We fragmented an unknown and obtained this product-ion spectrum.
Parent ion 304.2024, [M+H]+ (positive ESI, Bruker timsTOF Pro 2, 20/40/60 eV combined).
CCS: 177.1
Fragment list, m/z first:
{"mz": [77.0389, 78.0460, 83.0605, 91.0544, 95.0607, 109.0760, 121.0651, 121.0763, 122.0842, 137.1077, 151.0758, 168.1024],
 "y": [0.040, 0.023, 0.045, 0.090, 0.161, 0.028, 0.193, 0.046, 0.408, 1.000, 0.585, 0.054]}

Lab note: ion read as [M+H]+, so M = 304.2024 - 1.0073 = 303.1951 Da.
Filtering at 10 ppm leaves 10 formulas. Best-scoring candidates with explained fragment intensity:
C10H25N9S -0.8 ppm, 68%
C17H25N3O2 +1.5 ppm, 99%
C10H22FN9O +6.6 ppm, 75%
C15H24F3N3 +9.5 ppm, 68%
Formula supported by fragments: C17H25N3O2, +1.5 ppm, RDBE 7.
Working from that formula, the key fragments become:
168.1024 C9H14NO2+, loss of C8H12N2
151.0758 C9H11O2+, loss of C8H15N3
137.1077 C8H13N2+, loss of C9H13NO2
122.0842 C7H10N2+, loss of C10H16NO2
121.0651 C8H9O+, loss of C9H17N3O
95.0607 C5H7N2+, loss of C12H19NO2
91.0544 C7H7+, loss of C10H19N3O2; benzyl/tropylium
Proposed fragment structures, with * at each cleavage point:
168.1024 *NCc1cc(OC)ccc1OC
151.0758 *Cc1cc(OC)ccc1OC
137.1077 *Cc1c[nH]nc1C(C)(C)C
122.0842 *c1c[nH]nc1C(C)(C)C
Formula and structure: C17H25N3O2; COc1ccc(OC)c(CNCc2c[nH]nc2C(C)(C)C)c1
Some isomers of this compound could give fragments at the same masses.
